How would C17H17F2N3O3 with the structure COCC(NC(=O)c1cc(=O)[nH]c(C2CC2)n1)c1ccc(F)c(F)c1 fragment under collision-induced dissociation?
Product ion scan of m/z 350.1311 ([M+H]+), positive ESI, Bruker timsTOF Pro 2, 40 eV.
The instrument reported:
mz:68.050 int:13; mz:109.045 int:8 C7H6F+; mz:119.030 int:20 C8H4F+; mz:121.045 int:7 C8H6F+; mz:123.061 int:28 C8H8F+; mz:127.036 int:8 C7H5F2+
mz:133.045 int:10 C9H6F+; mz:135.056 int:24; mz:139.036 int:100 C8H5F2+; mz:141.052 int:47 C8H7F2+; mz:147.036 int:6; mz:153.052 int:14 C9H7F2+
mz:156.039 int:9; mz:163.050 int:7 C8H7N2O2+; mz:171.062 int:51 C9H9F2O+; mz:180.077 int:13 C8H10N3O2+
Ion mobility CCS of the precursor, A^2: 188.3
